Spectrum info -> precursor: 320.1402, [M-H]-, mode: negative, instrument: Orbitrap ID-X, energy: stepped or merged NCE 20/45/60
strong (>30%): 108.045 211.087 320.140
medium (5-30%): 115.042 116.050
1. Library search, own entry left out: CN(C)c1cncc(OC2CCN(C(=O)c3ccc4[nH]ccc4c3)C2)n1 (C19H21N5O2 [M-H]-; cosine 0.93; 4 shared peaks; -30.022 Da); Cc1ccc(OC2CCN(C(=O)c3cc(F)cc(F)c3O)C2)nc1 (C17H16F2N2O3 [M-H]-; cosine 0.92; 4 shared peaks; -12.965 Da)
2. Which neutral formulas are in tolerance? C9H17F2N9O2 (+0.5 ppm), C19H19N3O2 (-0.8 ppm), C12H19N9S (-2.9 ppm); 17 CHNOPSFCl formulas within 5 ppm
3. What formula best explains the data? C19H19N3O2
4. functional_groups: amide; benzene ring; pyridine; indole; pyrrolidine
5. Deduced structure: Cc1ccc(OC2CCN(C(=O)c3ccc4cc[nH]c4c3)C2)nc1
